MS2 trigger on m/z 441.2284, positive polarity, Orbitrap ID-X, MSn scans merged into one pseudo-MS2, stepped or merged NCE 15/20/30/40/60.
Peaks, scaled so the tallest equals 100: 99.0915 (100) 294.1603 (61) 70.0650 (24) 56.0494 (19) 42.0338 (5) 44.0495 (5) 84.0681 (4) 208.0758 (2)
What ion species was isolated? [M+H]+
Neutral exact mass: 440.2212
Formula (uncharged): C27H28N4O2
For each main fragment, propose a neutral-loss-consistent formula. 294.1603 C18H20N3O+, 99.0915 C5H11N2+, 70.0650 C4H8N+, 56.0494 C3H6N+, 42.0338 C2H4N+
Groups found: tertiary amine; urea; benzene ring; piperazine
Structure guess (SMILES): O=C(NCCc1ccccc1)N1CCN(Cc2nc3cc(-c4ccccc4)ccc3o2)CC1
Compound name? 4-[(5-phenyl-1,3-benzoxazol-2-yl)methyl]-N-(2-phenylethyl)piperazine-1-carboxamide
